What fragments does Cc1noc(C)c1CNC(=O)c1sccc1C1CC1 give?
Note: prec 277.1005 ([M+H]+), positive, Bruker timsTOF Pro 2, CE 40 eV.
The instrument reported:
Product m/z height
-----------------------
68.0500     0.395
79.0547     0.126
82.0654     0.118
110.0609    0.254
123.0270    1.000
140.0168    0.088
151.0220    0.299
